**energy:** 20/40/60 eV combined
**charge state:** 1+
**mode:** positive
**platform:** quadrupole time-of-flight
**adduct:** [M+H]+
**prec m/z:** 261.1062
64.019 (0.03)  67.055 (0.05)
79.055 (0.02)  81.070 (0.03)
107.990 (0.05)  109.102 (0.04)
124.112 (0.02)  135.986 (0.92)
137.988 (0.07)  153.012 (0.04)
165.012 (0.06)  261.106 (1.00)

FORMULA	C14H16N2OS
SMILES	N#Cc1ccsc1C(=O)N1CC2CCCCC2C1
